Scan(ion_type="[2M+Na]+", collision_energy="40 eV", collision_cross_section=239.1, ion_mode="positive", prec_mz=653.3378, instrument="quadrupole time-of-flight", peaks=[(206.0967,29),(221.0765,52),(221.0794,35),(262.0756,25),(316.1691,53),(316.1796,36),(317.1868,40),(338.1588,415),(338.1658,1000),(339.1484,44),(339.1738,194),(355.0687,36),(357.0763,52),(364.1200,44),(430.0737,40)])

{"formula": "C18H22FN3O", "groups": "amide, benzene ring, pyrrolidine, pyrazole, aryl fluoride", "smiles": "Cn1cc(CCC(=O)N2CCCC2Cc2ccc(F)cc2)cn1", "name": "1-{2-[(4-fluorophenyl)methyl]pyrrolidin-1-yl}-3-(1-methyl-1H-pyrazol-4-yl)propan-1-one"}
